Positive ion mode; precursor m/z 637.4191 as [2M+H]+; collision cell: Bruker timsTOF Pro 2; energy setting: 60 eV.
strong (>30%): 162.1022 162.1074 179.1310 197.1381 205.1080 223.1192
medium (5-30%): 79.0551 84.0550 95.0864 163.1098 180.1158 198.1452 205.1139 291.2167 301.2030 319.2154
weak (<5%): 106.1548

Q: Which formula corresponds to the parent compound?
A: C17H26N4O2
Q: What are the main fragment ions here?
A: 223.1192 C10H15N4O2+; 205.1080 C10H13N4O+; 197.1381 C9H17N4O+; 179.1310 C9H15N4+; 162.1022 C9H12N3+
Q: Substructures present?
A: amide, alcohol
Q: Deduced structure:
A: Cn1cnnc1C1CC(O)C(CNC(=O)C(C2CC2)C2CC2)C1
